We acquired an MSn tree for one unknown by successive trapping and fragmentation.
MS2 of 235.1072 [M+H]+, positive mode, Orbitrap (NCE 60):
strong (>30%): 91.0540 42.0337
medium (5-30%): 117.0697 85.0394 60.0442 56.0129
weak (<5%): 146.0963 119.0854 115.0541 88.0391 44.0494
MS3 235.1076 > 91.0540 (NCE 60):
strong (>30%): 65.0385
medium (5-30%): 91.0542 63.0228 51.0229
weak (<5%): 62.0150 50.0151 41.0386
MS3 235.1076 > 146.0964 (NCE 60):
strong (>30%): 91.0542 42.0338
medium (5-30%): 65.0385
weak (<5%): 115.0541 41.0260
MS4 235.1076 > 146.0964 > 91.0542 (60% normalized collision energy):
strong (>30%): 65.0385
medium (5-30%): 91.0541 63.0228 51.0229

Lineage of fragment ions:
C12H15N2O3+ -(C5H8N2O3)-> C7H7+
C12H15N2O3+ -(C2H3NO3)-> C10H12N+ -(C3H5N)-> C7H7+
What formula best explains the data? C12H14N2O3. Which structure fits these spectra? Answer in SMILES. O=C(O)CN1CCC(c2ccccc2)NC1=O.
